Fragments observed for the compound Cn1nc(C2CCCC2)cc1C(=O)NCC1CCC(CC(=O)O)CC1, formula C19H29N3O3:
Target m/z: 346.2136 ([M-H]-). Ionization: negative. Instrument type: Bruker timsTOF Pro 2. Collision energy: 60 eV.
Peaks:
94.066:8[C6H8N-] 120.081:60[C8H10N-] 122.097:100[C8H12N-] 152.107:19[C9H14NO-] 153.091:26[C9H13O2-] 196.099:44[C10H14NO3-]
Ion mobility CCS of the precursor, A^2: 189.7
